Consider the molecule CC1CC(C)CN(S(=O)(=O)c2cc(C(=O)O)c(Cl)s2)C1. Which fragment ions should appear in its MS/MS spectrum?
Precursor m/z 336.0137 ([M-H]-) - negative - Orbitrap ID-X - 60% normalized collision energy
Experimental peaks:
63.9617:44 64.9695:17 114.9406:100 176.0737:6
